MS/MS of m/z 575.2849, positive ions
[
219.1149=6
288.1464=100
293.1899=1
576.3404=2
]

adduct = [2M+H]+
formula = C14H17N5O2
fragments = 288.1464 C14H18N5O2+
instrument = Bruker timsTOF Pro 2
collision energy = 20 eV
ccs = 224.6
